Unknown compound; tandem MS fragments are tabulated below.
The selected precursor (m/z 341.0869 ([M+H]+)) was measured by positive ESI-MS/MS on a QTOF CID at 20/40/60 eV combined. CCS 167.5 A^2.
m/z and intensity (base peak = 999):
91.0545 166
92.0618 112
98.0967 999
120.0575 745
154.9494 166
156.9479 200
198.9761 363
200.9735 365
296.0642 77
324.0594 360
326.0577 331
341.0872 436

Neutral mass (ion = [M+H]+): 341.0869 - 1.0073 = 340.0796 Da.
Elemental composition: C15H21BrN2O2, +2.9 ppm, RDBE 6.
With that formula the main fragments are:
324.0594 C15H19BrNO2+, loss of ammonia (H3N)
198.9761 C8H8BrO+, loss of C7H14N2O
154.9494 C6H4Br+, loss of C9H18N2O2
120.0575 C8H8O+, loss of C7H14BrN2O
98.0967 C6H12N+, loss of C9H10BrNO2
92.0618 C7H8+, loss of C8H14BrN2O2
91.0545 C7H7+, loss of C8H15BrN2O2
Which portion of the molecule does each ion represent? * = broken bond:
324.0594 *C1CCN(C(=O)C(C)Oc2cccc(Br)c2)C(C)C1
198.9761 *C(C)Oc1cccc(Br)c1
154.9494 *c1cccc(Br)c1
120.0575 *c1cccc(OC(*)C)c1
Verdict: CC(Oc1cccc(Br)c1)C(=O)N1CCC(N)CC1C (formula C15H21BrN2O2).
